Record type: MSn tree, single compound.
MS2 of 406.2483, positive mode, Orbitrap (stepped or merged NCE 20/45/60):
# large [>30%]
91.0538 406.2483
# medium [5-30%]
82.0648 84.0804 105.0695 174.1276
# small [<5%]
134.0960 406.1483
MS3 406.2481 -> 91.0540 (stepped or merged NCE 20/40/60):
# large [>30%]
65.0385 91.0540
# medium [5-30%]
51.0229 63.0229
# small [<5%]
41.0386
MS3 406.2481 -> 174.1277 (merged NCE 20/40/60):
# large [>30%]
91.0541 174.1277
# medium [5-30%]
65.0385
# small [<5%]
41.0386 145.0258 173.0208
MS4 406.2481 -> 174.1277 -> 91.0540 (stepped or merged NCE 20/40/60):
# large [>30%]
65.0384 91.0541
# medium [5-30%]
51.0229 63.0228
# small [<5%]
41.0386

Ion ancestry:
C25H32N3O2+ -(C18H25N3O2)-> C7H7+
C25H32N3O2+ -(C13H16N2O2)-> C12H16N+ -(C5H9N)-> C7H7+
Which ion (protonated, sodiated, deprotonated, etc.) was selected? [M+H]+. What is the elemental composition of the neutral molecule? C25H31N3O2. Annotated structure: O=C(NC1CCN(Cc2ccccc2)CC1)C1CC(=O)N(CCc2ccccc2)C1. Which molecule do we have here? N-(1-BENZYLPIPERIDIN-4-YL)-5-OXO-1-(2-PHENYLETHYL)PYRROLIDINE-3-CARBOXAMIDE.
